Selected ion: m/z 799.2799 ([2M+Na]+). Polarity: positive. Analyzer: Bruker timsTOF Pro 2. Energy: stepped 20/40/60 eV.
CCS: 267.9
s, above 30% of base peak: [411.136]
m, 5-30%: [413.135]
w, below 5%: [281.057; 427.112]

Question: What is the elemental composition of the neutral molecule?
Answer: C20H24N2O4S
Question: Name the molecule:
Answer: N-(1-phenylcyclobutyl)-5-(piperidine-1-sulfonyl)furan-2-carboxamide
Question: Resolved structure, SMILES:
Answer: C1CCC1(NC(=O)c1ccc(S(=O)(=O)N2CCCCC2)o1)c1ccccc1
